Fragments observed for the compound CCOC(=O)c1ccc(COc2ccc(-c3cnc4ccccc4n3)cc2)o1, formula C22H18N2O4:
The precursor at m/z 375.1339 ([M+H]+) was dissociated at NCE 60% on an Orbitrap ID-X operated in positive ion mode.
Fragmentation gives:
S [above 30% of base peak]: 97.0284 [C5H5O2+], 125.0233 [C6H5O3+]
M [5-30%]: 69.0334 [C4H5O+], 79.0178 [C5H3O+], 81.0335 [C5H5O+], 153.0547 [C8H9O3+], 194.0840 [C13H10N2+]
W [below 5%]: 222.0790 [C14H10N2O+]
